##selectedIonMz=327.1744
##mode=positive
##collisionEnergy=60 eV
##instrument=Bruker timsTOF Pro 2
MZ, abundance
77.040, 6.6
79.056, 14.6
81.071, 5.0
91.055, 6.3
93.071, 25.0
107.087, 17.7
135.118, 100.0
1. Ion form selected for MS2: [M+H]+
2. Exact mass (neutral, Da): 326.1664
3. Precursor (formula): C16H27N2O3S+
4. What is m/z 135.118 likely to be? C10H15+
5. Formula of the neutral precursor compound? C16H26N2O3S
6. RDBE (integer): 5
7. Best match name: 1-(adamantane-1-carbonyl)-4-methanesulfonylpiperazine
8. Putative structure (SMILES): CS(=O)(=O)N1CCN(C(=O)C23CC4CC(CC(C4)C2)C3)CC1
